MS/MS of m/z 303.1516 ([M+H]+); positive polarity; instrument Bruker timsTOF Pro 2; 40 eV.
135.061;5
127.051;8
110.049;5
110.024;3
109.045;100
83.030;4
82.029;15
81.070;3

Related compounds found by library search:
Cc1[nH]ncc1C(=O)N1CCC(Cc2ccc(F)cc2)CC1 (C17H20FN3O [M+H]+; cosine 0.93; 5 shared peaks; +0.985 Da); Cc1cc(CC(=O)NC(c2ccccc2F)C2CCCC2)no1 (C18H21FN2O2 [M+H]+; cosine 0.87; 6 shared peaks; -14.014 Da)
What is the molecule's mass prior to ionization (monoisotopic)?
302.1431
Molecular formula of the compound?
C17H19FN2O2
IHD?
9
Translate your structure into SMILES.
Cc1cc(C(=O)NCC2(c3ccc(F)cc3)CCCC2)on1
